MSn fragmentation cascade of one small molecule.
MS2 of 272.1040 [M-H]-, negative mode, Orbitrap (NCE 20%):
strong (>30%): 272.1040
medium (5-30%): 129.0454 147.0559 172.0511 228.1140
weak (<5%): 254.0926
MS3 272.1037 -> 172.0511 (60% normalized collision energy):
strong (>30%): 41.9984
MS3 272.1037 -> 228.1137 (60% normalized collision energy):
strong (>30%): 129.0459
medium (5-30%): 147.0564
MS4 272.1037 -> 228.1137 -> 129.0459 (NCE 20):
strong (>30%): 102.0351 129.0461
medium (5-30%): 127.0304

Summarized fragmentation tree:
C14H14N3O3- -(C5H8O2)-> C9H6N3O-
C14H14N3O3- -(CO2)-> C13H14N3O- -(C5H9NO)-> C8H5N2-
{"formula": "C14H15N3O3", "smiles": "O=C(O)CCCCNC(=O)c1ccc2nccnc2c1"}
